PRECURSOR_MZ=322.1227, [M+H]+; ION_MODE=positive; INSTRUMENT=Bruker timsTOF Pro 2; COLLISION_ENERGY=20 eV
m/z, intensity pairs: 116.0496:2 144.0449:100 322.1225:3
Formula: C15H19N3O3S
Groups: amide; sulfonamide; benzene ring; indole; piperazine
Smiles: CCS(=O)(=O)N1CCN(C(=O)c2ccc3[nH]ccc3c2)CC1
Name: 5-[4-(ethanesulfonyl)piperazine-1-carbonyl]-1H-indole
